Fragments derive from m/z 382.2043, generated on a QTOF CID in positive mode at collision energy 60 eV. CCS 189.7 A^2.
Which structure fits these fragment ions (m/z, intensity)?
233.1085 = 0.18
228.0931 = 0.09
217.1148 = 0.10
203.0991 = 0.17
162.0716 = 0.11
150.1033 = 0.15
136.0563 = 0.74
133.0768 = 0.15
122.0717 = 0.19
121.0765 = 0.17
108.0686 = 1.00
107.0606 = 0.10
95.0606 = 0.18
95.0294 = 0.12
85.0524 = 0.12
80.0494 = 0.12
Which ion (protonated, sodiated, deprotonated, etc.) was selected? [M+H]+
Determine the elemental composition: C21H24FN5O
Report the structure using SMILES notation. Cc1cc(CN2CCOCC2c2c(C)nn(-c3ccccc3F)c2C)ncn1
Name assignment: 3-[1-(2-fluorophenyl)-3,5-dimethyl-1H-pyrazol-4-yl]-4-[(6-methylpyrimidin-4-yl)methyl]morpholine
